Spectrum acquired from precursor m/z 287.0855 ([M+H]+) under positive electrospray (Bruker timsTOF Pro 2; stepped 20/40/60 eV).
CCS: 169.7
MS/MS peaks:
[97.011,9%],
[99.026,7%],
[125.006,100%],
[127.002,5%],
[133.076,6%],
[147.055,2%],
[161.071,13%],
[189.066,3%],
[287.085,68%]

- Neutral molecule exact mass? 286.0776
- Predicted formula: C15H14N2O2S
- Resolved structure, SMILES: Cc1ccc(C(=O)Nc2ccc3c(c2)CCC(=O)N3)s1
